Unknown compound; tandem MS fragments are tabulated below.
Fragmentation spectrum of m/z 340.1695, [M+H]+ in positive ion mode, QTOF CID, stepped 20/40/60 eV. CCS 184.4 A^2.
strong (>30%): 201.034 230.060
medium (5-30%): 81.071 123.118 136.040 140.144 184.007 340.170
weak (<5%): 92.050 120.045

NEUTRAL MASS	339.1617
FRAGMENTS	184.007 C7H6NO3S+; 140.144 C9H18N+; 123.118 C9H15+
FORMULA	C16H25N3O3S
RDBE	6
SMILES	Cc1[nH]c(C(=O)N2CC3(CCC3)C2C(C)C)c(C)c1S(N)(=O)=O
